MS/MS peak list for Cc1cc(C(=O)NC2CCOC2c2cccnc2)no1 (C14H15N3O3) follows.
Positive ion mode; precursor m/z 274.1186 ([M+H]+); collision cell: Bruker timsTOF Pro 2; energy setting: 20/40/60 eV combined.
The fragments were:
- MEDIUM: 148.0763 [C9H10NO+] / 191.0827 [C10H11N2O2+] / 92.0500 [C6H6N+] / 108.0447 [C6H6NO+] / 256.1083 [C14H14N3O2+] / 173.0718 [C10H9N2O+] / 120.0814 [C8H10N+] / 110.0241 [C5H4NO2+] / 93.0568 / 161.0715 [C9H9N2O+] / 130.0655 [C9H8N+]
- LARGE: 274.1193 [C14H16N3O3+]
Ion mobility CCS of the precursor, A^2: 165.5
